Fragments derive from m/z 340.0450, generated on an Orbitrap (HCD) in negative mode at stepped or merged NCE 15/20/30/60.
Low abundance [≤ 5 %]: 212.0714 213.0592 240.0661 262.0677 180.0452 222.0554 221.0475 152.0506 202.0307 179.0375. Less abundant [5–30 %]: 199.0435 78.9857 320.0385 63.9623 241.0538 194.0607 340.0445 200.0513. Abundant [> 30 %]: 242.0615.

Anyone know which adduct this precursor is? [M-H]-. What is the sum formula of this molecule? C15H13F2NO4S. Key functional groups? ketone, aniline nitrogen, sulfonamide, benzene ring, aryl fluoride. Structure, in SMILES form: CC(=O)c1ccc(NS(C)(=O)=O)c(Oc2ccc(F)cc2F)c1.
